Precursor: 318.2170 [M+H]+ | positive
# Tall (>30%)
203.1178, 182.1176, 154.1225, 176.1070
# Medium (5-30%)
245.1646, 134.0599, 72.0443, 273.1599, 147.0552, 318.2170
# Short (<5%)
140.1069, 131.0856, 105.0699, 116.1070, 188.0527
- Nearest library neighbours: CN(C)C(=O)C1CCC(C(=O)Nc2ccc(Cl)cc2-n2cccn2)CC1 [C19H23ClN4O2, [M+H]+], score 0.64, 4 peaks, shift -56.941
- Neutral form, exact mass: 317.2103
- Formula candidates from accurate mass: C18H27N3O2 (-1.9 ppm), C11H24FN9O (+3.0 ppm), C11H27N9S (-4.1 ppm); 6 CHNOPSFCl formulas within 5 ppm
- Candidate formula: C18H27N3O2
- Ion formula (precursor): C18H28N3O2+
- Output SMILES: C1CC(C(=O)N(C)C)CCC1C(=O)Nc1cncc(C(C)C)c1
- Instrument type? Orbitrap ID-X
- Collision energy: NCE 30
